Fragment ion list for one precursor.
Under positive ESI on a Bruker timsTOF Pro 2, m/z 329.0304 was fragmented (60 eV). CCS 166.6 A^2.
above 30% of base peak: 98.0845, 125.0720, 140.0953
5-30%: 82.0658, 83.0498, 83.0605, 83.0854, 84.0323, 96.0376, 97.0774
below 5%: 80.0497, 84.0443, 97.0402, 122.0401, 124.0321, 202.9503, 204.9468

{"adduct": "[M+H]+", "formula": "C13H14BrFN2O2", "smiles": "CC(C)(C)c1nnc(COc2ccc(F)cc2Br)o1"}
